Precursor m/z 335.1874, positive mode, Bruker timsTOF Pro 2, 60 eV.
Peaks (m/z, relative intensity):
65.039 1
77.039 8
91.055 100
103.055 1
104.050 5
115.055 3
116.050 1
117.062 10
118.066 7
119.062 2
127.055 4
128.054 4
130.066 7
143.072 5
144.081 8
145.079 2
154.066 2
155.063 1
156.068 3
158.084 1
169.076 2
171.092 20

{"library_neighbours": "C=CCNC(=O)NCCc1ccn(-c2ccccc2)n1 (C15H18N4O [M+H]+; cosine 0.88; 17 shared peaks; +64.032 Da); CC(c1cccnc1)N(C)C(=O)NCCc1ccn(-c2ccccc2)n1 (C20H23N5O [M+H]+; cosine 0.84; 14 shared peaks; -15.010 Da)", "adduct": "[M+H]+", "formula": "C20H22N4O", "rdbe": "12", "groups": "urea, benzene ring, pyrazole", "smiles": "CN(Cc1ccccc1)C(=O)NCCc1ccn(-c2ccccc2)n1", "name": "1-benzyl-1-methyl-3-[2-(1-phenyl-1H-pyrazol-3-yl)ethyl]urea"}
